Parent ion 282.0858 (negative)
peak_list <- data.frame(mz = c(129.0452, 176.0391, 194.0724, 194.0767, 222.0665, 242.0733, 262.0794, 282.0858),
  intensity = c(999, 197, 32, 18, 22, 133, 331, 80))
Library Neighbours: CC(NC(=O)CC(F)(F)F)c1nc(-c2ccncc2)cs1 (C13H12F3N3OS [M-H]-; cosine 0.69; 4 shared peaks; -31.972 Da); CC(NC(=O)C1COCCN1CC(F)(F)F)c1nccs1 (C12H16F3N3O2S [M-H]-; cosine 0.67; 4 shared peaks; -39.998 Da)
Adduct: [M-H]-
Candidate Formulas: C13H12F3N3O (-0.6 ppm), C10H13N5O5 (+5.0 ppm), C9H17NO9 (+9.7 ppm); 30 CHNOPSFCl formulas within 10 ppm
Formula: C13H12F3N3O
Fragments: 262.0794 C13H10F2N3O-, 242.0733 C13H9FN3O-, 194.0724 C12H8N3-, 129.0452 C8H5N2-
Smiles: O=C(NCCCC(F)(F)F)c1ccnc2ccncc12
Instrument: Bruker timsTOF Pro 2
Collision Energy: 20/40/60 eV combined
Ccs: 170.6
